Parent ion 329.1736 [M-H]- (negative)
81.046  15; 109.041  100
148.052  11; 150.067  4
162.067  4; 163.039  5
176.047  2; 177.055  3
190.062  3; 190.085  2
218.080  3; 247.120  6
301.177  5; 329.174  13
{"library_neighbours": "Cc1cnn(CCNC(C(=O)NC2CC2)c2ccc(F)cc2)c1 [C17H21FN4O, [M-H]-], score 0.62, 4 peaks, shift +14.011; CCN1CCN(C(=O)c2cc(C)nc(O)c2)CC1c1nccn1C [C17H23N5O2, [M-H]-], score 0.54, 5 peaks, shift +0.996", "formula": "C16H22N6O2", "groups": "amide; tertiary amine; piperazine; imidazole; pyrimidine", "smiles": "CCN1CCN(C(=O)c2cc(C)nc(O)n2)CC1c1nccn1C", "instrument": "Bruker timsTOF Pro 2", "collision_energy": "40 eV", "ccs": "180.2"}
